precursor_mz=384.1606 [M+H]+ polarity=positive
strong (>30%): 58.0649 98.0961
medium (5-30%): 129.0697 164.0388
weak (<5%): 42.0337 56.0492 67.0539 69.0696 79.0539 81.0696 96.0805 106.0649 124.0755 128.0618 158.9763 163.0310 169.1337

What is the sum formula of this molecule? C19H27Cl2N3O
SMILES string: CN(C)CC1CCN(C(=O)NCC2CC2c2ccc(Cl)cc2Cl)CC1
Which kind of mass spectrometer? Orbitrap ID-X
Energy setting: NCE 60%
